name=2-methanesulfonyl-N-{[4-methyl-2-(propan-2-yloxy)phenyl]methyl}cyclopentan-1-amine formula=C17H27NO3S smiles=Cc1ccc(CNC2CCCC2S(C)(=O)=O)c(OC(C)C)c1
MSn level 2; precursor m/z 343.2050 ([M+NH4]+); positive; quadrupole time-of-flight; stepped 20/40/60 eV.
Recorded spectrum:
**major, above 30% of base peak** 134.0972
**moderate, 5-30%** 105.0702
**minor, below 5%** 77.0391 79.0545 91.0544 103.0546 107.0862 182.1178 343.2013
